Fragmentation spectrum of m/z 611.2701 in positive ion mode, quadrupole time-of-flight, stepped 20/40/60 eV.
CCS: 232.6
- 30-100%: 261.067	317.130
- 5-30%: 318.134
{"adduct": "[2M+Na]+", "formula": "C15H22N2O2S", "rdbe": "6"}
